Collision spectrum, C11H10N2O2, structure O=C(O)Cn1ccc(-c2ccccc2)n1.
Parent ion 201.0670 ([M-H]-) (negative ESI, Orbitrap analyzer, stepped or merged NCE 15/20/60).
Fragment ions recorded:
  (101.0394 : 7)
  (143.0609 : 9) <C9H7N2->
  (154.0535 : 4)
  (155.0608 : 100) <C10H7N2->
  (157.0764 : 70) <C10H9N2->
  (173.0713 : 8) <C10H9N2O->
  (199.0505 : 5)
  (201.0662 : 30) <C11H9N2O2->
